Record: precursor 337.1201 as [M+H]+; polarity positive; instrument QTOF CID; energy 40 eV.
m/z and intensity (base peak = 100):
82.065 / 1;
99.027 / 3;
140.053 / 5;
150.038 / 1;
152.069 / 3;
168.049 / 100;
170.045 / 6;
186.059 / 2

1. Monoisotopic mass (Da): 336.1119
2. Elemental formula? C14H19F3N2O2S
3. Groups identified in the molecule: amide, alcohol, piperidine, thiazole, trifluoromethyl
4. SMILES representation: CC(C)Cc1nc(C(=O)N2CCCC(O)(C(F)(F)F)C2)cs1
